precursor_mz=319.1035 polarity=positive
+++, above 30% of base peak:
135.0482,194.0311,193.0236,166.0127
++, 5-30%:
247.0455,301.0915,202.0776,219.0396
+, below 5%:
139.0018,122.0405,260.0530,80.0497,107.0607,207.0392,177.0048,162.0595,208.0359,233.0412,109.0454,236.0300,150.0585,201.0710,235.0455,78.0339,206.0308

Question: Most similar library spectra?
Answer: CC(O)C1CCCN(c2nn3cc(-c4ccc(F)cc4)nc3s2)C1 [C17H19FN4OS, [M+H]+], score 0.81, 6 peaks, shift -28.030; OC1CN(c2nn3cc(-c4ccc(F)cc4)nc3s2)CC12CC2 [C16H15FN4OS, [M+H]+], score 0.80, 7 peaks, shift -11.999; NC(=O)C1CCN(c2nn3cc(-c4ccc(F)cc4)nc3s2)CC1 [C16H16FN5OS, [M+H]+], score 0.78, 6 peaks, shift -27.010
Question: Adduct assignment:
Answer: [M+H]+
Question: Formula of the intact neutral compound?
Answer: C15H15FN4OS
Question: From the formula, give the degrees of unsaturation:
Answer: 10
Question: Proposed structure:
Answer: c1(NCC(O)C2CC2)nn2cc(-c3ccc(F)cc3)nc2s1
Question: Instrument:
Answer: Bruker timsTOF Pro 2
Question: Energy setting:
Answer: 40 eV
